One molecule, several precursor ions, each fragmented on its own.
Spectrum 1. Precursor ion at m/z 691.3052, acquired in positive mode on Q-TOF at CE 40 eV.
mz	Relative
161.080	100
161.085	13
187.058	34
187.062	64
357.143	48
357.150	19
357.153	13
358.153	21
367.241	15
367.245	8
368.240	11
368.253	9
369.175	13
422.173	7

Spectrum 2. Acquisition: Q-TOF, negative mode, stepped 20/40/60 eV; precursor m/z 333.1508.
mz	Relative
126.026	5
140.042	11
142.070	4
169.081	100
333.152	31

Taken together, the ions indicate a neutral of 334.1580 from 691.3052 as [2M+Na]+, 334.1581 from 333.1508 as [M-H]-.
1. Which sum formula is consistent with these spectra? C15H22N6OS
2. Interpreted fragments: from the [M-H]- precursor, 169.081 C8H13N2S-; 142.070 C7H12NS-; 140.042 C6H8N2S-; 126.026 C5H6N2S-
3. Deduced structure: CCCc1nc(NC(=O)NCc2nnc3n2CCC3)sc1CC
